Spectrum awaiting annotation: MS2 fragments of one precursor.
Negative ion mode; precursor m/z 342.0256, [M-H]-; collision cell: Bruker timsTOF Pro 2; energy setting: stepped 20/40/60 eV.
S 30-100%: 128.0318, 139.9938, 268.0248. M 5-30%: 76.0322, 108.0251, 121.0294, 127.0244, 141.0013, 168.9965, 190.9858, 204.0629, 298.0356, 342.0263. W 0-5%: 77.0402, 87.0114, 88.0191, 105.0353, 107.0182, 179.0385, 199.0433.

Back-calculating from [M-H]-, 342.0256 + 1.0073 yields a neutral mass of 343.0329 Da.
formula_candidates=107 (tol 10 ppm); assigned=C14H11F2NO5S; error=+0.8 ppm; rdbe=9
Peak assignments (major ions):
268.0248 C12H8F2NO2S-, loss of C2H2O3
141.0013 C6H5O2S-, loss of C8H5F2NO3
139.9938 C6H4O2S-, loss of C8H6F2NO3
128.0318 C6H4F2N-, loss of C8H6O5S
121.0294 C7H5O2-, loss of C7H5F2NO3S
Bond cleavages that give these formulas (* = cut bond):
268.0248 *c1ccc(S(=O)(=O)Nc2cc(F)ccc2F)cc1*
128.0318 *Nc1cc(F)ccc1F
121.0294 *c1ccc(*)c(C(=O)O)c1
Formula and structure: C14H11F2NO5S; c1cc(F)cc(NS(=O)(=O)c2ccc(OC)c(C(=O)O)c2)c1F
